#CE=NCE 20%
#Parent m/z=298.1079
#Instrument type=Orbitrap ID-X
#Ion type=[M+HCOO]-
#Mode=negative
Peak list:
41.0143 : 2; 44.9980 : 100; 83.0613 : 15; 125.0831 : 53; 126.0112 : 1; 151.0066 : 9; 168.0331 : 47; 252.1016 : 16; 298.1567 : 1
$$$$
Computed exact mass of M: 253.1094
Write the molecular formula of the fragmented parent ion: C12H17ClN5O2-
Write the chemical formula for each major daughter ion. 252.1016 C11H15ClN5-; 168.0331 C7H7ClN3-; 151.0066 C7H4ClN2-; 125.0831 C5H9N4-; 83.0613 C4H7N2-
What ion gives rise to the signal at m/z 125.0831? C5H9N4-
Which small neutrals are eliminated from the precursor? CH2O2 (formic acid from the adduct) to 252.1016
Based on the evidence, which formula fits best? C11H16ClN5
What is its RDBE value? 6
Classification: Guanidines
Which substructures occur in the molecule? aniline nitrogen, guanidine, benzene ring, aryl chloride
Assigned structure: CC(C)N=C(N)N=C(N)Nc1ccc(Cl)cc1
Molecule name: chlorguanide
